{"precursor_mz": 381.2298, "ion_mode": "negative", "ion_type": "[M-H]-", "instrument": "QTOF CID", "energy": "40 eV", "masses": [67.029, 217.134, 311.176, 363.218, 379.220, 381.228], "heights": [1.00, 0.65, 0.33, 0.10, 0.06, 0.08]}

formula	C22H30N4O2
smiles	O=C(NC1CC(Cn2cccn2)CC1O)C1CCN(Cc2ccccc2)CC1
name	rac-1-benzyl-N-[(1R,2R)-2-hydroxy-4-[(1H-pyrazol-1-yl)methyl]cyclopentyl]piperidine-4-carboxamide
